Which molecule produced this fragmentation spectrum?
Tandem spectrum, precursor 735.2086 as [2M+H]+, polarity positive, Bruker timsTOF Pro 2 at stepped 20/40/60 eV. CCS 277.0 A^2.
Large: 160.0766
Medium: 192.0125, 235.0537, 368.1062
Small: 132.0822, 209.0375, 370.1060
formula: C19H17N3O3S
smiles: Cc1oc(-c2cccs2)nc1C(=O)NC(C)c1ccc2c(c1)CC(=O)N2
